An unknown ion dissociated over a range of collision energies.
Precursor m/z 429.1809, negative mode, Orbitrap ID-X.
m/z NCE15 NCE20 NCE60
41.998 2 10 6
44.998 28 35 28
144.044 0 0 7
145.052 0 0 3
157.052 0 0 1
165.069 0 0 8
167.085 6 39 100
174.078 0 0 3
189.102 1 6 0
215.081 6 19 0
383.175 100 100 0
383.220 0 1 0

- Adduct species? [M+HCOO]-
- Peak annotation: 383.175 C25H23N2O2-, 215.081 C12H11N2O2-, 41.998 CNO-
- What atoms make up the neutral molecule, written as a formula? C25H24N2O2
- Predicted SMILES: COc1ccc2[nH]cc(CCNC(=O)C(c3ccccc3)c3ccccc3)c2c1
